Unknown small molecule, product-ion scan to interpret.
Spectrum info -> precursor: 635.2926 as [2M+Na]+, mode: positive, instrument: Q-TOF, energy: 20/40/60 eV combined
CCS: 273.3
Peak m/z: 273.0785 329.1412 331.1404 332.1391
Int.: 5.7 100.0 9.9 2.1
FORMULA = C15H22N4OS
SMILES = c1sc(NC(=O)c2cc(C(C)C)n(C(C)(C)C)n2)nc1C
